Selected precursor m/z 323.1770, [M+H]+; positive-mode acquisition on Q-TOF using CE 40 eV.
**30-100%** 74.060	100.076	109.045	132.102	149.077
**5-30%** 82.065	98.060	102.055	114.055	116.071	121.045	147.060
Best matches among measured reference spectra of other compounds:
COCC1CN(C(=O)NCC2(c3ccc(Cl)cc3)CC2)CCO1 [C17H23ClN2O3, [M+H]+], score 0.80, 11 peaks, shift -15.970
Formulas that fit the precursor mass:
C17H23FN2O3 (+1.4 ppm), C14H28Cl2N4 (+1.9 ppm), C12H24ClFN6O (+4.1 ppm), C17H23F5 (-7.0 ppm); 28 CHNOPSFCl formulas within 10 ppm
Empirical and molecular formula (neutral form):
C17H23FN2O3
Formula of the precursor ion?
C17H24FN2O3+
Are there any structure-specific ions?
109.045 = fluorobenzyl, 100.076 = methylene-morpholinium
SMILES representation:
COCC1CN(C(=O)NCC2(c3ccccc3F)CC2)CCO1
